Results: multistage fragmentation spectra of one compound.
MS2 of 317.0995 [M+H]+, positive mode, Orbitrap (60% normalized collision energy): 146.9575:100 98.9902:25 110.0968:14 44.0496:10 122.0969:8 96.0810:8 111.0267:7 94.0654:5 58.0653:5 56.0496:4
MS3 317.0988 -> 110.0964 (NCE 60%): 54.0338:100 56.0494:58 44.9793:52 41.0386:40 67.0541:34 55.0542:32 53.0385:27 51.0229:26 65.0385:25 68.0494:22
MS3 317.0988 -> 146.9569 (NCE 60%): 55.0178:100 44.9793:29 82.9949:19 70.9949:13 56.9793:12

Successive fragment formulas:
C13H21N2O3S2+ -(C6H9NO3S2)-> C7H12N+
C13H21N2O3S2+ -(C9H18N2O)-> C4H3O2S2+
Q: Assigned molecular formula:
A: C13H20N2O3S2
Q: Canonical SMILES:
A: COC1CCN(C2CN(S(=O)(=O)c3cccs3)C2)CC1
